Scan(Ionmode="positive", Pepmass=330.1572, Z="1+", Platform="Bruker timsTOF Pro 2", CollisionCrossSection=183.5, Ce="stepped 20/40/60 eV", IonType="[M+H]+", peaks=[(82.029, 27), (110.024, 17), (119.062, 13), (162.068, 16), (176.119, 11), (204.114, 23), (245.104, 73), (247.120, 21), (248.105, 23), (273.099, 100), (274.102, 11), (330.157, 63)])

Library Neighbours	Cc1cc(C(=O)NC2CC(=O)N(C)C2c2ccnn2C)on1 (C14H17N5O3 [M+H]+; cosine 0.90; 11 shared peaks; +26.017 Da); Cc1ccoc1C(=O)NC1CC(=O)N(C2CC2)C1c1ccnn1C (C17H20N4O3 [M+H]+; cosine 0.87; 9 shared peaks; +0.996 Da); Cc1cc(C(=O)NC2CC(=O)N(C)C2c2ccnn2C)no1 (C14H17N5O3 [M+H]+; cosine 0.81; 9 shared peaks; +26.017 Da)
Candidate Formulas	C16H19N5O3 (+3.4 ppm), C10H21F2N5O5 (-3.5 ppm), C14H29Cl2NO3 (-7.7 ppm); 39 CHNOPSFCl formulas within 10 ppm
Formula	C16H19N5O3
Fragments	273.099 C13H13N4O3+, 248.105 C12H14N3O3+, 245.104 C12H13N4O2+, 204.114 C11H14N3O+, 82.029 C4H4NO+
Smiles	Cc1cc(C(=O)NC2CC(=O)N(C3CC3)C2c2ccnn2C)on1
Name	N-[(2R,3R)-1-cyclopropyl-2-(1-methyl-1H-pyrazol-5-yl)-5-oxopyrrolidin-3-yl]-3-methyl-1,2-oxazole-5-carboxamide
